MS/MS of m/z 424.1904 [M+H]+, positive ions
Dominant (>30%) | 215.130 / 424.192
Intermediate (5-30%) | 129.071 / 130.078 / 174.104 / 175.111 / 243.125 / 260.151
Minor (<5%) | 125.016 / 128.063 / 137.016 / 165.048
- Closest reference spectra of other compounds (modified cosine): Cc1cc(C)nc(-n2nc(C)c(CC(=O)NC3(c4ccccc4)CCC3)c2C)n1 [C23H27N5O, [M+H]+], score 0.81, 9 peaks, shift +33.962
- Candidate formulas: C23H26ClN5O (+1.3 ppm), C26H22FN5 (-6.6 ppm), C11H32Cl2N9O2P (+8.9 ppm); 125 CHNOPSFCl formulas within 10 ppm
- Assigned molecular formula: C23H26ClN5O
- Which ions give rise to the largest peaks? 260.151 C13H18N5O+; 130.078 C10H10+; 129.071 C10H9+
- Functional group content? amide, benzene ring, pyrazole, pyrimidine, aryl chloride
- SMILES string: Cc1cc(C)nc(-n2nc(C)c(CC(=O)NCC3(c4ccccc4Cl)CC3)c2C)n1
- MS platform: Bruker timsTOF Pro 2
- Collision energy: stepped 20/40/60 eV
- CCS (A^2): 207.1
